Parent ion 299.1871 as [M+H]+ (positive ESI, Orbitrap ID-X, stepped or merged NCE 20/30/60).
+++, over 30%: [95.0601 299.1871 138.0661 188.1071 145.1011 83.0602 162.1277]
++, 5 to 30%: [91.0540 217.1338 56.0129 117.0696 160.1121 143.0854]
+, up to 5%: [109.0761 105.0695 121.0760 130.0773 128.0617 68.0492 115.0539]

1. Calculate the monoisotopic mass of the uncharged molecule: 298.1794
2. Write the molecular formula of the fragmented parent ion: C17H23N4O+
3. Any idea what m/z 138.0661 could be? C6H8N3O+
4. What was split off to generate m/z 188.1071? C5H9N3
5. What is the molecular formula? C17H22N4O
6. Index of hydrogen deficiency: 9
7. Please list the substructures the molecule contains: urea; benzene ring; pyrrolidine; pyrazole
8. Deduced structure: Cn1nccc1CNC(=O)N1CCC(Cc2ccccc2)C1
